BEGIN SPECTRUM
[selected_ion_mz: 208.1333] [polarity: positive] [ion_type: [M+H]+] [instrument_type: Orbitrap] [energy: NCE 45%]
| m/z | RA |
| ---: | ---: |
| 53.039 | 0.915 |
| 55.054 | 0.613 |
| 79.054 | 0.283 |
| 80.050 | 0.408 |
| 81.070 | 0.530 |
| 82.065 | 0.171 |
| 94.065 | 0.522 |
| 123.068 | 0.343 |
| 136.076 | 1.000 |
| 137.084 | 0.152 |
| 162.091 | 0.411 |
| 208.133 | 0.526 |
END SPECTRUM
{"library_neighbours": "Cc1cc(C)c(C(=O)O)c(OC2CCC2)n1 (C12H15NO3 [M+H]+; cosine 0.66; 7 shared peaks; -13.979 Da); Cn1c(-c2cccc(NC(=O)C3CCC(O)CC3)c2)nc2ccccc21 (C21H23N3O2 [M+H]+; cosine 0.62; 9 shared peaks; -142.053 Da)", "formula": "C12H17NO2", "precursor_ion": "C12H18NO2+", "class": "Organoheterocyclic compounds > Pyridines and derivatives > Hydropyridines", "groups": "pyridine", "smiles": "Cc1cc(C2CCCCC2)n(O)c(=O)c1", "name": "Ciclopirox"}
